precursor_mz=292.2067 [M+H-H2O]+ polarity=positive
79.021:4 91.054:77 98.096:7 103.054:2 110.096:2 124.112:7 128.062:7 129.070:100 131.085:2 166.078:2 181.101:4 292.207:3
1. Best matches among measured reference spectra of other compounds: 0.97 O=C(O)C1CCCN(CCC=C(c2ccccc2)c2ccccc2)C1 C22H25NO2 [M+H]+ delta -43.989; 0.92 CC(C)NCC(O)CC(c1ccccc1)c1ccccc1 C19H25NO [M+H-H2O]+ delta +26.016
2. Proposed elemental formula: C21H27NO
3. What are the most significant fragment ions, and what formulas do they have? 181.101 C14H13+; 129.070 C10H9+; 128.062 C10H8+; 124.112 C8H14N+; 98.096 C6H12N+; 91.054 C7H7+
4. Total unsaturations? 9
5. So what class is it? Diphenylmethanes
6. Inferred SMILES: OC(CCCN1CCCCC1)(c1ccccc1)c1ccccc1
7. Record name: Diphenidol
8. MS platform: Orbitrap ID-X
9. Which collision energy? NCE 45%
